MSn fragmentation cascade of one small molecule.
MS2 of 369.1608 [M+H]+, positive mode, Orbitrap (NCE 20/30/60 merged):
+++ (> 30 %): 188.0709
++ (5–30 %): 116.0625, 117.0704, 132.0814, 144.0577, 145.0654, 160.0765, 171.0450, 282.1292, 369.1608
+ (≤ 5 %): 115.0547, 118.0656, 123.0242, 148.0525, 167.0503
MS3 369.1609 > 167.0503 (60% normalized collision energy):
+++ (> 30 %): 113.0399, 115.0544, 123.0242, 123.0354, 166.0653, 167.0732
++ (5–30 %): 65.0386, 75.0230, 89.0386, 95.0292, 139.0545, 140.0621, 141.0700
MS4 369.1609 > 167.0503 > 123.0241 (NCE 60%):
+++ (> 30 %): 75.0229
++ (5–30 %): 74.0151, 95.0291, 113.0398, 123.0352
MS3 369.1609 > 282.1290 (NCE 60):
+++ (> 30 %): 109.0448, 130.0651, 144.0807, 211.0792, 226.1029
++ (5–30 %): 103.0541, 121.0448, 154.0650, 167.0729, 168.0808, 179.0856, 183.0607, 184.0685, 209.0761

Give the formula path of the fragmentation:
C21H22FN2O3+ -(C3H5NO2)-> C18H17FNO+
Provide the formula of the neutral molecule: C21H21FN2O3. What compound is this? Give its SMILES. c1(C(=O)N2CCOC(c3ccc(F)cc3)C2)ccc2c(c1)CCCC(=O)N2.
